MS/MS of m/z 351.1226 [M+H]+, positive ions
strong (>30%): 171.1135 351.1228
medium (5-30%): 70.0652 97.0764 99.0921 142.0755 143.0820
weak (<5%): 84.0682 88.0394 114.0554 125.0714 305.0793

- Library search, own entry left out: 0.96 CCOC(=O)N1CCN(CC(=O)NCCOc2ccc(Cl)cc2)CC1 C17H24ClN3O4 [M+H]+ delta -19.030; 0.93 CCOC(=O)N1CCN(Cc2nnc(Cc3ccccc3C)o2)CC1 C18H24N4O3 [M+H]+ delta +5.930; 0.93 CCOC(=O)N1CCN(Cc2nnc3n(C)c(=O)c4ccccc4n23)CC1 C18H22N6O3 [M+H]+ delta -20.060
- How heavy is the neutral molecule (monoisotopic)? 350.1146
- What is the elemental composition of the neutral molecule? C16H19ClN4O3
- What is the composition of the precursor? C16H20ClN4O3+
- Annotate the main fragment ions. 171.1135 C8H15N2O2+, 143.0820 C6H11N2O2+, 142.0755 C6H10N2O2+, 99.0921 C5H11N2+, 97.0764 C5H9N2+, 70.0652 C4H8N+
- List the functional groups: tertiary amine; carbamate; benzene ring; piperazine; pyrimidine; aryl chloride
- Elucidated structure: C1CN(Cc2nc3ccc(Cl)cc3c(=O)[nH]2)CCN1C(=O)OCC
- Which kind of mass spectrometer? Bruker timsTOF Pro 2
- CE: 20/40/60 eV combined
- CCS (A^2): 186.6
